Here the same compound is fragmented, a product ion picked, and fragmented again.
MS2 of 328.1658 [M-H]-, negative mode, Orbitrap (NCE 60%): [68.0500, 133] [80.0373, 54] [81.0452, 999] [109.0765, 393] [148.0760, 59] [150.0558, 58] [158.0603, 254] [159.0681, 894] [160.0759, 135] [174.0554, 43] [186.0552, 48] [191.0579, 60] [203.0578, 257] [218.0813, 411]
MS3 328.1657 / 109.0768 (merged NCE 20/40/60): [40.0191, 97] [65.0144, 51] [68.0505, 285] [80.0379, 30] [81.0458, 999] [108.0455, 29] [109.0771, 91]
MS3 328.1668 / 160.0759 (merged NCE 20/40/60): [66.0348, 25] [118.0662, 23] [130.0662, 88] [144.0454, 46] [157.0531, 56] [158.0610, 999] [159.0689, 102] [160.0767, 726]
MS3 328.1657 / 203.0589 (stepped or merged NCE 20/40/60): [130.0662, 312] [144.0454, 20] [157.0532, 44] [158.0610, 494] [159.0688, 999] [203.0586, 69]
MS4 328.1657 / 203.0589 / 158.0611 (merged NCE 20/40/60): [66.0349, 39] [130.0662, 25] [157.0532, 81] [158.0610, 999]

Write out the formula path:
C18H22N3O3-, minus C12H13NO3 gives C6H9N2-
C18H22N3O3-, minus C8H12N2O2 gives C10H10NO-
C18H22N3O3-, minus C7H13N2 gives C11H9NO3-, minus CHO2 gives C10H8NO-
formula	C18H23N3O3
smiles	CCn1cc(C2C(C(=O)OC)=C(C)NC3=C2C(=O)CCC3)c(C)n1
name	methyl 4-(1-ethyl-3-methyl-1H-pyrazol-4-yl)-2-methyl-5-oxo-1,4,5,6,7,8-hexahydro-3-quinolinecarboxylate
